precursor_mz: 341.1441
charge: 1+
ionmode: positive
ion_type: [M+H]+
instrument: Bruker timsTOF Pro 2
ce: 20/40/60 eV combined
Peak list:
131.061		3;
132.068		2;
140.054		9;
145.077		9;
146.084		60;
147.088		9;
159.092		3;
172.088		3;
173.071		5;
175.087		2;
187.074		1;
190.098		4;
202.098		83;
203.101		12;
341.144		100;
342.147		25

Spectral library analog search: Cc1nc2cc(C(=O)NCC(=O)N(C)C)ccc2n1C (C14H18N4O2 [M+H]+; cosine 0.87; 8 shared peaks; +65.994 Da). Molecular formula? C18H20N4OS. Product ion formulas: 202.098 C11H12N3O+; 173.071 C10H9N2O+; 146.084 C9H10N2+; 145.077 C9H9N2+; 140.054 C7H10NS+. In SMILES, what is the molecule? Cc1nc2ccc(C(=O)NCc3nc4c(s3)CCCC4)cc2n1C.
